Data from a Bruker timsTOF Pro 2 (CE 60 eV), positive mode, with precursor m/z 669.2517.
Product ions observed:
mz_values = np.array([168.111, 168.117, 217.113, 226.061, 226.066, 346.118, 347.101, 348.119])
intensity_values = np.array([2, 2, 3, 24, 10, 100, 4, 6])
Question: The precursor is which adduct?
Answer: [2M+Na]+
Question: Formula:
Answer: C15H21N3O3S
Question: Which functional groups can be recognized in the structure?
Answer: alcohol; sulfonamide; benzene ring; imidazole
Question: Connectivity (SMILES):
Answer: CC(C)Cn1cnc(S(=O)(=O)NC(CO)c2ccccc2)c1
